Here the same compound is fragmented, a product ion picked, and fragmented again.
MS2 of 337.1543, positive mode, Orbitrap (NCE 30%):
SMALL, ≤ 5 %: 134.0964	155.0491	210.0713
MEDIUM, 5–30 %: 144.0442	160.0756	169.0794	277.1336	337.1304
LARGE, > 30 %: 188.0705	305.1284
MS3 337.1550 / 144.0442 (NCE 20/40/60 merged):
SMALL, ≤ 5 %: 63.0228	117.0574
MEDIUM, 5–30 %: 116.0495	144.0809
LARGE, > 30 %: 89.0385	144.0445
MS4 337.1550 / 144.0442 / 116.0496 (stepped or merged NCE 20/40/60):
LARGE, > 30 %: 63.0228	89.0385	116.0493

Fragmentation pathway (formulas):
C20H21N2O3+, minus C11H15NO2 gives C9H6NO+, minus CO gives C8H6N+
Precursor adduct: [M+H]+
Proposed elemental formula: C20H20N2O3
Please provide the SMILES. COC(=O)c1cn(CC(=O)Nc2cccc(C)c2C)c2ccccc12
